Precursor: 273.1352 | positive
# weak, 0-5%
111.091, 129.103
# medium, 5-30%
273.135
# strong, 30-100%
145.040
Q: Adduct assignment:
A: [M+H]+
Q: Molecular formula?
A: C14H16N4O2
Q: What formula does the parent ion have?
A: C14H17N4O2+
Q: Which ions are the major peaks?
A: 145.040 C8H5N2O+, 129.103 C6H13N2O+
Q: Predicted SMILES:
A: CC(=O)NC1CCN(C(=O)c2ccc3nc[nH]c3c2)C1
Q: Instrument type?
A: Bruker timsTOF Pro 2
Q: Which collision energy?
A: 20 eV
Q: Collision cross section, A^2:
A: 162.6
